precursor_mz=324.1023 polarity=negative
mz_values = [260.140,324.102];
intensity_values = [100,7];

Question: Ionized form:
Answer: [M-H]-
Question: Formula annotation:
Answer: C14H19N3O4S
Question: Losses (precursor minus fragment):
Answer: O2S (sulfur dioxide) to 260.140
Question: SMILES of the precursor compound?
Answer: CN1c2ccc(NC(=O)C3CCOCC3)cc2N(C)S1(=O)=O
Question: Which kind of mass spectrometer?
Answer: Orbitrap ID-X
Question: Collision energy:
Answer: NCE 15
